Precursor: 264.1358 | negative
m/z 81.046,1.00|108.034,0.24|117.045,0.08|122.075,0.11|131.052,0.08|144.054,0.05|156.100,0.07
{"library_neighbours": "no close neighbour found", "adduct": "[M-H]-", "formula": "C13H19N3O3", "fragments": "108.034 C5H4N2O-, 81.046 C4H5N2-", "smiles": "Cc1nc(C(=O)N2CCCCC2CCC(=O)O)c[nH]1", "instrument": "Bruker timsTOF Pro 2", "collision_energy": "60 eV", "ccs": "162.3"}
